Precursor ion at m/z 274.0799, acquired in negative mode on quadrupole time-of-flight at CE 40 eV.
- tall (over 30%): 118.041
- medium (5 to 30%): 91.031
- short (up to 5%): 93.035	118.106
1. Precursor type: [M-H]-
2. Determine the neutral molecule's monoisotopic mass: 275.0870
3. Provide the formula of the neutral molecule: C14H11F2N3O
4. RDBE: 10
5. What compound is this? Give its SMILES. N#Cc1ccc(NCc2ccccc2OC(F)F)nc1
